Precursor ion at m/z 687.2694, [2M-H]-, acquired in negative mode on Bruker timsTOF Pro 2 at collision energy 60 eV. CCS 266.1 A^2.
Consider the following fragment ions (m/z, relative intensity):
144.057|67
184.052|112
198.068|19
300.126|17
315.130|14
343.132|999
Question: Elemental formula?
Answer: C19H16N6O
Question: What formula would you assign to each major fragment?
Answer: 343.132 C19H15N6O-, 184.052 C10H6N3O-, 144.057 C8H6N3-
Question: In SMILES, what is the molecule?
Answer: Cn1ccnc1-c1cccc(NC(=O)c2cccc(-c3ncn[nH]3)c2)c1
Question: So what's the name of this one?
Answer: N-[3-(1-methyl-1H-imidazol-2-yl)phenyl]-3-(1H-1,2,4-triazol-5-yl)benzamide
